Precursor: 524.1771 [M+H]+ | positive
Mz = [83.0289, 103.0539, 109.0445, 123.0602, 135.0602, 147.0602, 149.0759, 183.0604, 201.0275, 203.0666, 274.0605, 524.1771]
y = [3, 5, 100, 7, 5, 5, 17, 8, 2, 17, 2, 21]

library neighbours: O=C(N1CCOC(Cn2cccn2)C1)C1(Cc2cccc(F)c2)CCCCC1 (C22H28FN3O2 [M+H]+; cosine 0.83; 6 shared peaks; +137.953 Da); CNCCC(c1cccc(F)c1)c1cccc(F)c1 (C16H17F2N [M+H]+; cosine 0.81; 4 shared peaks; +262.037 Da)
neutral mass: 523.1701
candidate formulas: C28H27ClF5NO (-0.6 ppm), C25H25N5O8 (-0.9 ppm), C19H34F4N3O3PS2 (-3.3 ppm), C15H28F3N7O8S (+5.0 ppm); 214 CHNOPSFCl formulas within 5 ppm
formula: C28H27ClF5NO
smiles: OC1(c2ccc(Cl)c(C(F)(F)F)c2)CCN(CCCC(c2ccc(F)cc2)c2ccc(F)cc2)CC1
name: Penfluridol
instrument: Orbitrap ID-X
collision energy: merged NCE 20/60
